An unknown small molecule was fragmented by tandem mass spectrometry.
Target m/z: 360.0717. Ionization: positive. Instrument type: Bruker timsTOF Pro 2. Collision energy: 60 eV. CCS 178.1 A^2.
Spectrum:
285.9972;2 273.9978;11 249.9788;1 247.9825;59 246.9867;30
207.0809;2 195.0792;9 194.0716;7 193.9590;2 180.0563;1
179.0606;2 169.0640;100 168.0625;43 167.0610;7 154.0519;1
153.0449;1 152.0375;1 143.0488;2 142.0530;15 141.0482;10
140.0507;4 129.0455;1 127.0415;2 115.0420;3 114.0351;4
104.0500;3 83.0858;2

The [M+H]+ assignment implies a neutral mass of 360.0717 - 1.0073 = 359.0644 Da.
Allowing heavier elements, C17H18BrN3O fits at +3.1 ppm (RDBE 10).
Product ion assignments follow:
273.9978 C12H9BrN3+, loss of C5H10O
247.9825 C10H7BrN3+, loss of C7H12O
246.9867 C11H8BrN2+, loss of C6H11NO
194.0716 C12H8N3+, loss of C5H11BrO
Each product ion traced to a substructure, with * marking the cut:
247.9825 *Nc1c(C#N)cnc2c(Br)cccc12
Verdict: CC1(C)CC(Nc2c(C#N)cnc3c(Br)cccc23)CCO1 (formula C17H18BrN3O).
